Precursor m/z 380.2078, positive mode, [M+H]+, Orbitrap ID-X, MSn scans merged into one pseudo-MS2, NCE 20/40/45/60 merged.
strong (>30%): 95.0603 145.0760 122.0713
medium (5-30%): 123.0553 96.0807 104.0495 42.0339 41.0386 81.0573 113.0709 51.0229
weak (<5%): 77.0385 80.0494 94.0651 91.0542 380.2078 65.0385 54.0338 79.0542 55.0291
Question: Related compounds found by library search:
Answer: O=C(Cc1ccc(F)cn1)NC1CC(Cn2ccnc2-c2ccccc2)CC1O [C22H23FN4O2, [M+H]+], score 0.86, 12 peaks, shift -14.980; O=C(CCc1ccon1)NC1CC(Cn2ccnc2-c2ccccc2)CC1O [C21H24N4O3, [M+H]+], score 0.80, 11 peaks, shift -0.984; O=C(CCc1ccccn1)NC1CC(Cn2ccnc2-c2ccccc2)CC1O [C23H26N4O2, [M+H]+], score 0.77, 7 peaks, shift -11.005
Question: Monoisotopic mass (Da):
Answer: 379.2008
Question: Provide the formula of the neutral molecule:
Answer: C21H25N5O2
Question: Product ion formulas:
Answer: 145.0760 C9H9N2+, 122.0713 C6H8N3+, 95.0603 C5H7N2+
Question: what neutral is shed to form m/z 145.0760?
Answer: C12H17N3O2
Question: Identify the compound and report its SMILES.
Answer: n1(CC2CC(O)C(NC(=O)Cc3cc(C)[nH]n3)C2)ccnc1-c1ccccc1
